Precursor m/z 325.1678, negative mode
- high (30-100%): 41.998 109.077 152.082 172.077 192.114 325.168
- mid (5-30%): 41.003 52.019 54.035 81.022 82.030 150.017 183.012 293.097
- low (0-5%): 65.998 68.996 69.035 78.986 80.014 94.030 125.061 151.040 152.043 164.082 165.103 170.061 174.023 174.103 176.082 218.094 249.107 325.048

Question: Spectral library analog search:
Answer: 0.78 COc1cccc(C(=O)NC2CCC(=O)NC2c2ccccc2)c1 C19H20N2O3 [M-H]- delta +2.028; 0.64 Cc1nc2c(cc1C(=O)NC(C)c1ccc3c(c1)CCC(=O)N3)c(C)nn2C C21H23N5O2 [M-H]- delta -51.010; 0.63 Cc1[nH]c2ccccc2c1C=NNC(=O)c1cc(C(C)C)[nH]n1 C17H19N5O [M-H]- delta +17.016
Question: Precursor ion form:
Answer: [M-H]-
Question: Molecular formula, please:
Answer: C18H22N4O2
Question: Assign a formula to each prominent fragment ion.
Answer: 192.114 C10H14N3O-, 172.077 C11H10NO-, 41.998 CNO-
Question: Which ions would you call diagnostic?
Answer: 41.998 = cyanate
Question: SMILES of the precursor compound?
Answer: CCc1nn(C)cc1C(=O)NC1CCC(=O)NC1c1ccccc1
Question: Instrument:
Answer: Orbitrap ID-X, MSn scans merged into one pseudo-MS2
Question: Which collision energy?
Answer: NCE 20/30/40/60 merged
